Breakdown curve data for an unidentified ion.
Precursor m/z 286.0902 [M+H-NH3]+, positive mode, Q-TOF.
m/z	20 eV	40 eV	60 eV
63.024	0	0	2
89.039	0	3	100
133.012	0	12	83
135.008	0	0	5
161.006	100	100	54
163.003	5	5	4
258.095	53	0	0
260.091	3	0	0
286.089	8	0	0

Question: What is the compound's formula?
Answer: C16H18N2O2S
Question: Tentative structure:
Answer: CN(C(=O)c1csc2ccccc12)C1(C(N)=O)CCCC1
